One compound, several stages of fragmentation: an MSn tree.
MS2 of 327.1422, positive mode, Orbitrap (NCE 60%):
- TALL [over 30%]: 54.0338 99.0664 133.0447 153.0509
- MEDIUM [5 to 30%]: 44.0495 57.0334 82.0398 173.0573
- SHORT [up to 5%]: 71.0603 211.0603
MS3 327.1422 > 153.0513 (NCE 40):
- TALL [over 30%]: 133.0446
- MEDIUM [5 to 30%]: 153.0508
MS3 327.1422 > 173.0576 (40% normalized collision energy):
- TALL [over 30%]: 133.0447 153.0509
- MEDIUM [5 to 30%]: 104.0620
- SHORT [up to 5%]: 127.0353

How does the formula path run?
C15H18F3N4O+ -(C6H11FN4O)-> C9H7F2+
C15H18F3N4O+ -(C6H10N4O)-> C9H8F3+
Which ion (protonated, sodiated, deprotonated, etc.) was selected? [M+H]+. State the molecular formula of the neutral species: C15H17F3N4O. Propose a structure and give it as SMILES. CCC(=O)NCc1cn(C(C)c2ccc(C(F)(F)F)cc2)nn1.
